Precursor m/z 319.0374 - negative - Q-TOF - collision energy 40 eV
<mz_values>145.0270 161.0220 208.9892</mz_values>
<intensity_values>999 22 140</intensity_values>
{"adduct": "[M-H]-", "formula": "C12H11F3N2O3S", "precursor_ion": "C12H10F3N2O3S-", "fragments": "208.9892 C7H4F3O2S-; 145.0270 C7H4F3-", "smiles": "c1ccc(S(=O)(=O)Nc2c(C)noc2C)cc1C(F)(F)F"}
